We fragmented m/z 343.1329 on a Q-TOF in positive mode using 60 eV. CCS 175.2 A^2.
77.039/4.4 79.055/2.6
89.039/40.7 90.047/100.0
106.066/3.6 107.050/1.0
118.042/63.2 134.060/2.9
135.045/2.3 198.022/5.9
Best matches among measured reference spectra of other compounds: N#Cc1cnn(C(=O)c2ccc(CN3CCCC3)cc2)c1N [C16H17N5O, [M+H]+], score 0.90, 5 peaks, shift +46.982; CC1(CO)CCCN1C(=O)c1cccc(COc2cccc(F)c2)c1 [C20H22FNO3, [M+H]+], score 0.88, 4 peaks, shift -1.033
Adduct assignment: [M+H]+
Possible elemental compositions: C15H22N2O5S (+2.0 ppm), C17H19N4O2P (+3.1 ppm), C14H27ClO5S (-3.4 ppm); 74 CHNOPSFCl formulas within 10 ppm
What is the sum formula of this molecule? C15H22N2O5S
Formula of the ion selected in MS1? C15H23N2O5S+
Give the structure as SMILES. COCC1CN(C(=O)c2cccc(CS(N)(=O)=O)c2)CC(C)O1
Record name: {3-[2-(methoxymethyl)-6-methylmorpholine-4-carbonyl]phenyl}methanesulfonamide
